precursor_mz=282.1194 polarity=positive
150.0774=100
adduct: [M+H]+
formula: C11H15N5O4
neutral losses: C5H8O4 (an anhydropentose) to 150.0774
class: Nucleosides, nucleotides, and analogues > Purine nucleosides
smiles: CNc1ncnc2c1ncn2C1OC(CO)C(O)C1O
name: N6-Methyladenosine
instrument: Orbitrap ID-X
collision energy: 30% (normalized)
